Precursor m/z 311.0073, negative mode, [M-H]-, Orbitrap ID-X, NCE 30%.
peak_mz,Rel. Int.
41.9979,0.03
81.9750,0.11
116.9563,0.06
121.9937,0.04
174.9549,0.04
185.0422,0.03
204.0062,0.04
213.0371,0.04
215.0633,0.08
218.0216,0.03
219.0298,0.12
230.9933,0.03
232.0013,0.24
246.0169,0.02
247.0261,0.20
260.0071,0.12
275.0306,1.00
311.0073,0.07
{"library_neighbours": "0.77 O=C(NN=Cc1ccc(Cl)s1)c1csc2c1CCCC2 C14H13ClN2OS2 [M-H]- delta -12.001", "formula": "C13H13ClN2OS2", "precursor_ion": "C13H12ClN2OS2-", "name": "N'-[(5-chloro-2-thienyl)methylene]-4-ethyl-5-methyl-3-thiophenecarbohydrazide", "smiles": "c1sc(C)c(CC)c1C(=O)NN=Cc1ccc(Cl)s1"}
